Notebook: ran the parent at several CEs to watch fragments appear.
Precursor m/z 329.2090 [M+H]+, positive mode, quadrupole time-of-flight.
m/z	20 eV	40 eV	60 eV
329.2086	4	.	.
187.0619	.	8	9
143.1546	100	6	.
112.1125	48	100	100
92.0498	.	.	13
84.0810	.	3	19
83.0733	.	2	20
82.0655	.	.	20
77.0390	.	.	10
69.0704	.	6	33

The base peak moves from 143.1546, C8H19N2+, at the lowest energy to 112.1125, C7H14N+, at the highest.
Fragments	143.1546 C8H19N2+; 112.1125 C7H14N+; 92.0498 C6H6N+; 84.0810 C5H10N+; 83.0733 C5H9N+; 82.0655 C5H8N+; 77.0390 C6H5+; 69.0704 C5H9+
Formula	C17H24N6O
Smiles	CC1CN(C)CCC1N(C)C(=O)Nc1cnn(-c2ccccc2)n1
